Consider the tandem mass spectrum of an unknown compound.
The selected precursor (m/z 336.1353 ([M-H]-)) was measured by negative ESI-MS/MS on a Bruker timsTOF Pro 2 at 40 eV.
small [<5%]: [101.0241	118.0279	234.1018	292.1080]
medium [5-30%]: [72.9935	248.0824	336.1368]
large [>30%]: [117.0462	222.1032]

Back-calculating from [M-H]-, 336.1353 + 1.0073 yields a neutral mass of 337.1426 Da.
Formula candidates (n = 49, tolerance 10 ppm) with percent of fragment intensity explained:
C19H19N3O3 -0.2 ppm, 100%
C9H17F2N9O3 +1.0 ppm, 100%
C17H24NO4P -5.1 ppm, 100%
Equal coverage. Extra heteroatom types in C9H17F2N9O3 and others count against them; C19H19N3O3 stands (-0.2 ppm, RDBE 12).
Fragment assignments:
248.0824 C15H10N3O-, loss of C4H8O2
222.1032 C14H12N3-, loss of C5H6O3
117.0462 C7H5N2-, loss of C12H13NO3
101.0241 C4H5O3-, loss of C15H13N3
Substructure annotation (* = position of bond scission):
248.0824 *C(=O)Nc1cccc(Cn2cnc3ccccc32)c1
222.1032 *Nc1cccc(Cn2cnc3ccccc32)c1
117.0462 *n1cnc2ccccc21
Annotated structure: N-{3-[(1H-1,3-benzodiazol-1-yl)methyl]phenyl}-1,4-dioxane-2-carboxamide (C19H19N3O3), c1c(Cn2cnc3ccccc32)cccc1NC(=O)C1COCCO1
